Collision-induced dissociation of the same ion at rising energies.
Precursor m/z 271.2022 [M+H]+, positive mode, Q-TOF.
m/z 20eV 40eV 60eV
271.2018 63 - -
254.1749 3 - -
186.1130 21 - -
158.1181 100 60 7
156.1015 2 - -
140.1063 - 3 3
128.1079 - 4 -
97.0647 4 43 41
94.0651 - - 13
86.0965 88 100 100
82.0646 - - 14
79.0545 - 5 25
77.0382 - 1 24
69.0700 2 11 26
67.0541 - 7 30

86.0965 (C5H12N+) becomes the base peak at high energy, while 158.1181 (C8H16NO2+) holds that role at low energy.
Formula	C14H26N2O3
Smiles	C(CC)CC(N)C(=O)N1CCOC2(CCOCC2)C1
Name	2-amino-1-{1,9-dioxa-4-azaspiro[5.5]undecan-4-yl}hexan-1-one
